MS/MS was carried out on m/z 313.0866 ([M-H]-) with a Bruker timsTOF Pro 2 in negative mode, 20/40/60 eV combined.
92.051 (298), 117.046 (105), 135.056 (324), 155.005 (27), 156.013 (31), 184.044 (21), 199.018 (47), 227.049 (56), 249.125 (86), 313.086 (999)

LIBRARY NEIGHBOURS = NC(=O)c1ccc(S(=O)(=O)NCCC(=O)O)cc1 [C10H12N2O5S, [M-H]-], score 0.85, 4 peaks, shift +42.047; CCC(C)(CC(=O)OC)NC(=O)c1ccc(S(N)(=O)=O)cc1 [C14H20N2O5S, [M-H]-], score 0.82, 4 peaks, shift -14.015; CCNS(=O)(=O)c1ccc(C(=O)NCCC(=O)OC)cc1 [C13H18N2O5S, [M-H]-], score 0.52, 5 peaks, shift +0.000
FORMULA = C13H18N2O5S
FRAGMENTS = 227.049 C9H11N2O3S-; 199.018 C7H7N2O3S-; 92.051 C6H6N-
SMILES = c1cc(S(N)(=O)=O)ccc1C(=O)NCC(C)C(=O)OCC
